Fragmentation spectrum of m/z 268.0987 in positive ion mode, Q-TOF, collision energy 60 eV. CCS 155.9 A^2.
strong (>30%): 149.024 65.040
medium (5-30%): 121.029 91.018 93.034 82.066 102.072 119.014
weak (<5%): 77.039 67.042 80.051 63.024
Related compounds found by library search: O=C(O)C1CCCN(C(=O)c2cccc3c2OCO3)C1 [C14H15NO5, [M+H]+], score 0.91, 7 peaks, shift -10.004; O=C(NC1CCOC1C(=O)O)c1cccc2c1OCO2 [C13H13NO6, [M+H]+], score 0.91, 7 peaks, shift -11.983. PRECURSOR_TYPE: [M+H]+. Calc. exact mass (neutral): 267.0907. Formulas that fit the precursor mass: C7H18N5O2PS (-1.7 ppm), C13H14FNO4 (+2.8 ppm), C9H19ClN3O2P (+4.1 ppm), C13H15ClFN3 (-9.1 ppm); 20 CHNOPSFCl formulas within 10 ppm. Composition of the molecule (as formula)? C13H14FNO4. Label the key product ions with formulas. 102.072 C5H9FN+, 91.018 C6H3O+, 82.066 C5H8N+. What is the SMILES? O=C(c1cccc2c1OCO2)N1CC(F)CC1CO.
